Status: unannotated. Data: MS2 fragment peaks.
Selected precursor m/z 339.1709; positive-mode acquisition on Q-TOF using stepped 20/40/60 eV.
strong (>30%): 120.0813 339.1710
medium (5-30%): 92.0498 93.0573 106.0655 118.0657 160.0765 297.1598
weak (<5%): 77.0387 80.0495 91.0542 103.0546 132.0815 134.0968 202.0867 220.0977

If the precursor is [M+H]+, then M = 339.1709 - 1.0073 = 338.1636 Da.
The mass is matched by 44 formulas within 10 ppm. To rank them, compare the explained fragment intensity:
C20H22N2O3 +1.7 ppm, 100%
C15H23ClN6O +4.2 ppm, 100%
C14H23N6O2P +4.8 ppm, 99%
C13H19FN8O2 +6.3 ppm, 99%
C18H21F3N2O +8.9 ppm, 97%
Fragment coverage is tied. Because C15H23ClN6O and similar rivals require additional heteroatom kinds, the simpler C20H22N2O3 is chosen (+1.7 ppm; RDBE 11).
Here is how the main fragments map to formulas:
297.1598 C18H21N2O2+, loss of ketene (C2H2O)
160.0765 C10H10NO+, loss of C10H13NO2
120.0813 C8H10N+, loss of C12H13NO3
118.0657 C8H8N+, loss of C12H15NO3
92.0498 C6H6N+, loss of C14H17NO3
Bond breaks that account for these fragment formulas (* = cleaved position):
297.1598 *N1CCCc2cc(C(=O)OCCCc3ccncc3)ccc21
120.0813 *CCCc1ccncc1
118.0657 *CCCc1ccncc1
92.0498 *Cc1ccncc1
Result: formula C20H22N2O3, SMILES CC(=O)N1CCCc2cc(C(=O)OCCCc3ccncc3)ccc21
